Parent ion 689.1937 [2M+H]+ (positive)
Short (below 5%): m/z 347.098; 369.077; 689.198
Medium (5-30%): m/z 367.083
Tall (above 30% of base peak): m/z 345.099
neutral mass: 344.0939
formula: C15H18ClFN2O4
precursor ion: C30H37Cl2F2N4O8+
instrument: Bruker timsTOF Pro 2
collision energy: 20 eV
ccs: 246.2
